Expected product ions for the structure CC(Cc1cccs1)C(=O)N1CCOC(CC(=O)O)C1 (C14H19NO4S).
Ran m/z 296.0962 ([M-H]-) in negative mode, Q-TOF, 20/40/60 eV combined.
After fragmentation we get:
296.097: 36 "C14H18NO4S-" / 252.106: 2 "C13H18NO2S-" / 212.075: 5 "C10H14NO2S-" / 169.033: 100 / 144.066: 3 "C6H10NO3-" / 125.043: 13 "C7H9S-" / 82.996: 3 "C4H3S-"
